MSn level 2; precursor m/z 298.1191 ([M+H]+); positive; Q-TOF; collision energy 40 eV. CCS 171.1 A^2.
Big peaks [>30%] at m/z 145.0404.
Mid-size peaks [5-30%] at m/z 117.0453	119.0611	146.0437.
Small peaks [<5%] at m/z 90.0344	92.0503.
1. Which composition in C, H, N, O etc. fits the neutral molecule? C16H15N3O3
2. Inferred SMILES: COc1cc(NC(=O)c2cnn3ccccc23)cc(OC)c1
